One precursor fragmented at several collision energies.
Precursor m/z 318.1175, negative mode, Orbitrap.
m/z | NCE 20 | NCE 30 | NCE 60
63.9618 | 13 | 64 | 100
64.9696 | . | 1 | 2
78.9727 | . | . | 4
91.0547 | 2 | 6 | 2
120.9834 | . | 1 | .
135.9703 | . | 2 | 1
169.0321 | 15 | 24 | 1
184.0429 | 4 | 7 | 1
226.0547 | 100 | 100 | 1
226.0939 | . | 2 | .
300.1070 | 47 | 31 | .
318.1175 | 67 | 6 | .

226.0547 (C10H12NO3S-) dominates at low energy and 63.9618 (O2S-) at high energy.
Adduct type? [M-H]-. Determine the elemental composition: C17H21NO3S. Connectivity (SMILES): Cc1cccc(CS(=O)(=O)NCC(O)Cc2ccccc2)c1.
